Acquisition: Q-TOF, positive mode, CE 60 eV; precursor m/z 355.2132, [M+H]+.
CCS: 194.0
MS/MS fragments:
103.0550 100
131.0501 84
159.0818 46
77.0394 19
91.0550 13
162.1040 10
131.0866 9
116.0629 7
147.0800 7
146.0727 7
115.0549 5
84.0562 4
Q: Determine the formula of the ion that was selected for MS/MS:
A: C20H27N4O2+
Q: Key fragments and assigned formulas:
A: 162.1040 C9H12N3+, 159.0818 C11H11O+, 131.0866 C10H11+, 131.0501 C9H7O+, 116.0629 C9H8+, 103.0550 C8H7+, 91.0550 C7H7+, 77.0394 C6H5+
Q: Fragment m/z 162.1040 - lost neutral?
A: C11H15NO2
Q: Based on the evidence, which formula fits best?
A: C20H26N4O2
Q: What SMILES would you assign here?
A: Cn1cnnc1C1CC(O)C(CNC(=O)c2cccc(C3CCC3)c2)C1
Q: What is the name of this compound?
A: 3-cyclobutyl-N-{[(1R,2R,4S)-2-hydroxy-4-(4-methyl-4H-1,2,4-triazol-3-yl)cyclopentyl]methyl}benzamide
